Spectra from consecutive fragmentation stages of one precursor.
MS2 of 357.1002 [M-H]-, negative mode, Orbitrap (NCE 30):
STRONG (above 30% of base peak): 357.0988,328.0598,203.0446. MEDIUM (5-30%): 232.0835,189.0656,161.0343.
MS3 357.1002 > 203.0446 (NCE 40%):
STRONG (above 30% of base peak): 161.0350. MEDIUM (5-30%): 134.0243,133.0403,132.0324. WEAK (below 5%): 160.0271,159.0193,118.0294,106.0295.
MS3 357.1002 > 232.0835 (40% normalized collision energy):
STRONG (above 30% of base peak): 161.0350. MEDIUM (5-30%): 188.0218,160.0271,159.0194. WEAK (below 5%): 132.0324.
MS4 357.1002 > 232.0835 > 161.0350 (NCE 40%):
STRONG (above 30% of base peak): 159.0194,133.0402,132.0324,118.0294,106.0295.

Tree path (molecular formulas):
C19H18ClN2O3- -(C9H11Cl)-> C10H7N2O3-
C19H18ClN2O3- -(C7H6Cl)-> C12H12N2O3-
Formula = C19H19ClN2O3
Name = N-[1-(3-chlorobenzyl)-5-ethoxy-2-oxo-2,3-dihydro-1H-indol-3-yl]acetamide
Smiles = c1(OCC)ccc2c(c1)C(NC(C)=O)C(=O)N2Cc1cccc(Cl)c1
